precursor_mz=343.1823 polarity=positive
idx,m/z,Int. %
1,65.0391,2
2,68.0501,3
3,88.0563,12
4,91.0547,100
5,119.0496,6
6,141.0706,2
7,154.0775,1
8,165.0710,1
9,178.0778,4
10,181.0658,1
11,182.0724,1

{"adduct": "[M+H]+", "formula": "C20H23FN2O2", "rdbe": "10", "smiles": "FC1CNC(C(=O)N(C)Cc2ccccc2OCc2ccccc2)C1", "instrument": "Bruker timsTOF Pro 2", "collision_energy": "60 eV", "ccs": "174.6"}
